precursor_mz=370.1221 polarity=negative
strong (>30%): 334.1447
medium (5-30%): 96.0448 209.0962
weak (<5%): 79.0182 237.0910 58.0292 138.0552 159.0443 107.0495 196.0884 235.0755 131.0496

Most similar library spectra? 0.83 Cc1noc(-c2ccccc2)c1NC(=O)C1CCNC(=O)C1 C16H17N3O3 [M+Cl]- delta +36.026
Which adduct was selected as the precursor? [M+Cl]-
Neutral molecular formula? C21H21NO3
List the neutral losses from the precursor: ClH (hydrogen chloride) to 334.1447
Rings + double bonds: 12
Structural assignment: Cc1ccc(O)c(C(CC(=O)NCc2ccco2)c2ccccc2)c1
MS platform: Orbitrap ID-X
Collision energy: merged NCE 15/20/60
